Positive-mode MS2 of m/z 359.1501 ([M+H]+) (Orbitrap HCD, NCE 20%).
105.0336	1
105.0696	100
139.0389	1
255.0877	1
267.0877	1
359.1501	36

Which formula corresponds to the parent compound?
C21H18N4O2
Label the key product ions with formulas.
105.0696 C8H9+
Groups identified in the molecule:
amide; benzene ring; pyrazole
Connectivity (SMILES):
Cc1ccccc1Cn1ccc(NC(=O)c2cc(-c3ccccc3)on2)n1
